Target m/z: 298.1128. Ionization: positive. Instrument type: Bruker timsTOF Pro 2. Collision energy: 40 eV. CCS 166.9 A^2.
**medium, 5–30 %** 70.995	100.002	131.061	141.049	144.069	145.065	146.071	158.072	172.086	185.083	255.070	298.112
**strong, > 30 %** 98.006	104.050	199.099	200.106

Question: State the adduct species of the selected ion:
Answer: [M+H]+
Question: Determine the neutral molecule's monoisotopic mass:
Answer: 297.1048
Question: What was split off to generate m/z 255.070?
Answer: C2H5N
Question: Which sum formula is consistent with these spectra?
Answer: C15H15N5S
Question: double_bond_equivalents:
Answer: 11
Question: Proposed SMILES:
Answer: c1ccc(-c2nnc3n2CCN(Cc2cscn2)C3)cc1
